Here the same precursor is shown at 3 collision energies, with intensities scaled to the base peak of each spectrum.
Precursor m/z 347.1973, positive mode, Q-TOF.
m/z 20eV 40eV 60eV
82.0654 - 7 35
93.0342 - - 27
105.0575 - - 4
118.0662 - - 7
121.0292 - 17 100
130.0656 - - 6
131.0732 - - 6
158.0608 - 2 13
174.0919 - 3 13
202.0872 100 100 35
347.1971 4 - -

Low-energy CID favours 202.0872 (C12H12NO2+), whereas high-energy CID favours 121.0292 (C7H5O2+).
Which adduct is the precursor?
[M+H]+
Assign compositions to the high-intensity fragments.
202.0872 C12H12NO2+, 174.0919 C11H12NO+, 158.0608 C10H8NO+, 121.0292 C7H5O2+, 93.0342 C6H5O+, 82.0654 C5H8N+
Which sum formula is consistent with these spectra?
C19H26N2O4
Please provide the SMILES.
COC(=O)C(CC(C)C)NC(=O)c1ccc(N2CCCCC2=O)cc1
